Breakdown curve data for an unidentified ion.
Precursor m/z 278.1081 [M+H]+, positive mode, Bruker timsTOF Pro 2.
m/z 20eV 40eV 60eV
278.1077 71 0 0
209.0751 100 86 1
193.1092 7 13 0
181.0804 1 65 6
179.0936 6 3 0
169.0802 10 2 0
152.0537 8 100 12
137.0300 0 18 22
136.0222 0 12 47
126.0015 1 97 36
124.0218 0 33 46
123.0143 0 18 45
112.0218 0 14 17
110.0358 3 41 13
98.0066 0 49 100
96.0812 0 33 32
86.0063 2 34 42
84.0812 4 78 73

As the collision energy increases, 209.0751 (C10H13N2OS+) gives way to 98.0066 (C4H4NS+) as the dominant ion.
- What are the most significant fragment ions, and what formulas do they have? 209.0751 C10H13N2OS+; 193.1092 C9H13N4O+; 181.0804 C9H13N2S+; 169.0802 C8H13N2S+; 152.0537 C8H10NS+; 137.0300 C7H7NS+; 136.0222 C7H6NS+; 124.0218 C6H6NS+
- Based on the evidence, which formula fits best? C12H15N5OS
- Report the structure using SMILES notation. N1(C(=O)Cn2cncn2)CCCCC1c1nccs1
